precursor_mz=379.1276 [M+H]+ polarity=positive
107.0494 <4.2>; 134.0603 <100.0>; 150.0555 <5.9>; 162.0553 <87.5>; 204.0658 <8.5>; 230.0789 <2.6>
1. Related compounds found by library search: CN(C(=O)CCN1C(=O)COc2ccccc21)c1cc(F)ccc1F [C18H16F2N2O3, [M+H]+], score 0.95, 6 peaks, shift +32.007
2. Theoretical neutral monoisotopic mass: 378.1191
3. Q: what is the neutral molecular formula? C19H17F3N2O3
4. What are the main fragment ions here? 204.0658 C11H10NO3+, 162.0553 C9H8NO2+, 150.0555 C8H8NO2+, 134.0603 C8H8NO+, 107.0494 C7H7O+
5. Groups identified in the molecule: amide, lactam, benzene ring, aryl fluoride
6. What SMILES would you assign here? O=C(CCN1C(=O)COc2ccccc21)N(CC(F)F)c1ccc(F)cc1
7. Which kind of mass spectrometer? Bruker timsTOF Pro 2
8. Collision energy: 40 eV
9. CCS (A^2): 183.4
